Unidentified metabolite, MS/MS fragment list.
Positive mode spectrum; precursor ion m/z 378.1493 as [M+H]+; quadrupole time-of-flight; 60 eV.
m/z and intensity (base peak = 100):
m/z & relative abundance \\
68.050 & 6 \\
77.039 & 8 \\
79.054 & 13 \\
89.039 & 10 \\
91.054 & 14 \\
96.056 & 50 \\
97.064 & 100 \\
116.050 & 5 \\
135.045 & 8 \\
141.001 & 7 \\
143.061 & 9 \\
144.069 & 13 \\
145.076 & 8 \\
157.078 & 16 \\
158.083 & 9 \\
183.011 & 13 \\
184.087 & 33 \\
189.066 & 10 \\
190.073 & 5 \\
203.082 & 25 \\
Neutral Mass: 377.1409
Precursor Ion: C18H24N3O4S+
Fragments: 96.056 C4H6N3+; 91.054 C7H7+; 79.054 C6H7+
Diagnostic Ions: 91.054 = benzyl/tropylium, 77.039 = phenyl
Formula: C18H23N3O4S
Rdbe: 9
Groups: carboxylic acid; aniline nitrogen; sulfonamide; benzene ring; pyrazole
Smiles: Cc1cc(NS(=O)(=O)c2ccc(CC(=O)O)cc2)nn1C1CCCCC1
